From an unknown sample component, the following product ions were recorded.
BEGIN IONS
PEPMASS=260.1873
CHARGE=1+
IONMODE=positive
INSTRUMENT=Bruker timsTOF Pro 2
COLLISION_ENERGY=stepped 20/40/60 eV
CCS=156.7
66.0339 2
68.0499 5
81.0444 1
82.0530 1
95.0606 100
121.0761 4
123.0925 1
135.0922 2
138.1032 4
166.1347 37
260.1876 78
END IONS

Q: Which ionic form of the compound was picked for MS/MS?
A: [M+H]+
Q: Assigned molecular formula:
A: C14H21N5
Q: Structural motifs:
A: tertiary amine, imidazole, pyrazole
Q: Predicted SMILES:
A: C1Cc2nccn2CC1CN(C)Cc1c[nH]nc1C
